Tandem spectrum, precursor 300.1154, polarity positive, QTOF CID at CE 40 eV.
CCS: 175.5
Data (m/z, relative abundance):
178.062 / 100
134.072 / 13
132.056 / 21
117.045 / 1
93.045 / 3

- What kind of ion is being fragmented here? [M+H]+
- Possible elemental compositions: C11H17F4N3S (+0.6 ppm), C14H19FNO3P (-1.8 ppm), C16H14FN3O2 (+3.7 ppm), C10H16F3N3O4 (-3.9 ppm), C11H12F3N7 (-8.4 ppm); 34 CHNOPSFCl formulas within 10 ppm
- Suggest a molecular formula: C16H14FN3O2
- Compound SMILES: CC(OC(=O)c1cnc2c(c1)ncn2C)c1ccccc1F
